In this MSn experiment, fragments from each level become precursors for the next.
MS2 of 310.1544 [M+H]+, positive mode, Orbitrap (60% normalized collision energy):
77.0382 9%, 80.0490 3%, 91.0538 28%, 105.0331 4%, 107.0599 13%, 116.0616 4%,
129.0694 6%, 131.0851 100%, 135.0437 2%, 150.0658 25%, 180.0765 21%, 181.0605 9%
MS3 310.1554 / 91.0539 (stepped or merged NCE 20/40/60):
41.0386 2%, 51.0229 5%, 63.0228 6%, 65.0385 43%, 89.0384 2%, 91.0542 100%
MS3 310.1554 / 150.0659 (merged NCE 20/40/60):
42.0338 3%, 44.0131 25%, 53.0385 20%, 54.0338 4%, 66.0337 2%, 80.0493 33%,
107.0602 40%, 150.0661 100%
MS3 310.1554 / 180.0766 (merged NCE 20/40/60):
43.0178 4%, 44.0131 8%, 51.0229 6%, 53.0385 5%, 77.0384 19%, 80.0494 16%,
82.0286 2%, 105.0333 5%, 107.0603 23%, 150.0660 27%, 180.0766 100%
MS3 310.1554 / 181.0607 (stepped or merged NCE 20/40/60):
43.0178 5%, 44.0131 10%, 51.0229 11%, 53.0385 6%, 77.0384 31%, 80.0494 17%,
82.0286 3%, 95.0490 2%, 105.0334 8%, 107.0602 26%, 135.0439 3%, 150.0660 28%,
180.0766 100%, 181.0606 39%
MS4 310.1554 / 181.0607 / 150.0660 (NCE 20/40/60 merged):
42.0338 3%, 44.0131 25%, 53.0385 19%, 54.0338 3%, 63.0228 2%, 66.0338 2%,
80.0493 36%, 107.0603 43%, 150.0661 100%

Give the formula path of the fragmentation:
C18H20N3O2+, minus C11H13N3O2 gives C7H7+
C18H20N3O2+, minus C11H12O gives C7H8N3O+
C18H20N3O2+, minus C10H10 gives C8H10N3O2+
Question: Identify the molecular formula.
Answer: C18H19N3O2
Question: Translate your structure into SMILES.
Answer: O=C(NC1CCCc2ccccc21)c1cc2c(nn1)CCOC2
Question: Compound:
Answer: N-(1,2,3,4-tetrahydronaphthalen-1-yl)-5H,7H,8H-pyrano[4,3-c]pyridazine-3-carboxamide
